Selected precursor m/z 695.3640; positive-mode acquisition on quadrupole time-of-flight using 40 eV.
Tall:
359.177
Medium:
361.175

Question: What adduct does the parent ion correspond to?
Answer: [2M+Na]+
Question: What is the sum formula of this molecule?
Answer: C18H28N2O2S
Question: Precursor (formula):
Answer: C36H56N4NaO4S2+
